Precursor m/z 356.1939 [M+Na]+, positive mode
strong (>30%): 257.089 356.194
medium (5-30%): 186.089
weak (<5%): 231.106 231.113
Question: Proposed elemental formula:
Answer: C18H27N3O3
Question: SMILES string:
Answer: CCOc1ccccc1NC(C)C(=O)NC(=O)NC1CCCCC1
Question: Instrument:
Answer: Bruker timsTOF Pro 2
Question: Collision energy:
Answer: 20 eV
Question: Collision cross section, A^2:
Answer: 198.1
